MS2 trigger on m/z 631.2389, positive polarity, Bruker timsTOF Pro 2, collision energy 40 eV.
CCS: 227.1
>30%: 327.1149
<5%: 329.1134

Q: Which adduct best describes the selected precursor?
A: [2M+Na]+
Q: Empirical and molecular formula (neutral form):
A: C16H20N2O2S
Q: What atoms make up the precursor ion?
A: C32H40N4NaO4S2+
